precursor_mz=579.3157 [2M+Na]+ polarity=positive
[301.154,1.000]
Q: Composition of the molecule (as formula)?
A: C15H22N2O3
Q: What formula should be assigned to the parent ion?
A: C30H44N4NaO6+
Q: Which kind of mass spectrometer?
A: Bruker timsTOF Pro 2
Q: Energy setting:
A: 20/40/60 eV combined
Q: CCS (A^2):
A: 252.9
